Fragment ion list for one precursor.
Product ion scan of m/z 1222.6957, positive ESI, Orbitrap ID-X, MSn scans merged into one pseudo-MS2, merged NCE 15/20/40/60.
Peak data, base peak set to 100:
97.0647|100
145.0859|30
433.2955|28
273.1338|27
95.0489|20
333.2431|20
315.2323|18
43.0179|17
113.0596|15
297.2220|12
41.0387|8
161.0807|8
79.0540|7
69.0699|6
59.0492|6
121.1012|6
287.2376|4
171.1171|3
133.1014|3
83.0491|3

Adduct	[M+NH4]+
Formula	C60H100O24
Smiles	CC=C(C)C(=O)OC(C)C1CCC2(O)C3CCC4CC(OC5CC(OC)C(OC6CC(OC)C(OC7CC(OC)C(OC8OC(C)C(OC9OC(CO)C(O)C(O)C9O)C(OC)C8O)C(C)O7)C(C)O6)C(C)O5)CCC4(C)C3C(O)C(O)C12C
